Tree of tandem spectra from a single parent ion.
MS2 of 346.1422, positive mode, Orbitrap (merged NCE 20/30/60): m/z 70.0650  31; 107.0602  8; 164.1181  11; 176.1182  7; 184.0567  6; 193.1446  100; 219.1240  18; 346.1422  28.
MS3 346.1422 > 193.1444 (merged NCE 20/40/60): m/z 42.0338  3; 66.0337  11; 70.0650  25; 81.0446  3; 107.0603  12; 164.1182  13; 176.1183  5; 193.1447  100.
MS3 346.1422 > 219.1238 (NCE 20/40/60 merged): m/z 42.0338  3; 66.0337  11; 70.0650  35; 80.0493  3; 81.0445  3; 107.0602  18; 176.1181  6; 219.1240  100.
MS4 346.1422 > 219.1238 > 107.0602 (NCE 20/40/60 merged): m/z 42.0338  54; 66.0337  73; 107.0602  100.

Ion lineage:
C17H21ClN5O+ -(C7H4ClNO)-> C10H17N4+
C17H21ClN5O+ -(C6H6ClN)-> C11H15N4O+ -(C5H8N2O)-> C6H7N2+
Q: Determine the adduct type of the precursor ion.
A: [M+H]+
Q: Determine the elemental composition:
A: C17H20ClN5O
Q: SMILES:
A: Cc1cc(N2CCCC2)nc(CNC(=O)Nc2ccccc2Cl)n1
